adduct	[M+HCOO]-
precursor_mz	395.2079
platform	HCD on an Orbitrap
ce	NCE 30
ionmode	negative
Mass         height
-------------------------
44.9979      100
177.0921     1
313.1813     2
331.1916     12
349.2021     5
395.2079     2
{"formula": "C20H30O5", "smiles": "C=C1C(=O)C23C(O)CC4C(C)(C)CCC(O)C4(CO)C2CCC1C3O", "name": "kamebakaurin"}
